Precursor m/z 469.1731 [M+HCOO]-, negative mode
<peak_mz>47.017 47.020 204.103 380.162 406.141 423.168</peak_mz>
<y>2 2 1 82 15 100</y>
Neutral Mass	424.1747
Candidate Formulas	C22H24N4O5 (+0.5 ppm), C14H28N6O7S (+2.1 ppm), C12H31ClF2N8S2 (-4.9 ppm); 86 CHNOPSFCl formulas within 5 ppm
Formula	C22H24N4O5
Neutral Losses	CH2O2 (formic acid from the adduct) to 423.168
Groups	amide, lactam, imide, methoxy, urea, benzene ring
Smiles	COc1ccc(C2C(C(=O)Nc3cccc(C(=O)NC(N)=O)c3)CCC(=O)N2C)cc1
Instrument	Orbitrap ID-X
Collision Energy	NCE 20%
